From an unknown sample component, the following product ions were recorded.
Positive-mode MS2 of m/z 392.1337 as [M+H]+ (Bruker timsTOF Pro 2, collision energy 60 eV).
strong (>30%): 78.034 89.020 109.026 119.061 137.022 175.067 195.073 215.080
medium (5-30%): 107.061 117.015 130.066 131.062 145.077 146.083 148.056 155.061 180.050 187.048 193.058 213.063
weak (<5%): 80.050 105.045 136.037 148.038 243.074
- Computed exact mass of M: 391.1256
- Parent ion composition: C18H17F3N5O2+
- Determine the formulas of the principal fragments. 109.026 C4H4F3+, 89.020 C4H3F2+, 78.034 C5H4N+
- Annotate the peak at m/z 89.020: C4H3F2+
- If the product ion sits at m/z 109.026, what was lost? C14H13N5O2
- What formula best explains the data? C18H16F3N5O2
- rdbe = 12
- Detected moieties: methoxy, aniline nitrogen, pyridine, pyrrolidine, trifluoromethyl
- Any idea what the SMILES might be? COc1ncccc1-c1noc(C2(C(F)(F)F)CCN(c3ccccn3)C2)n1
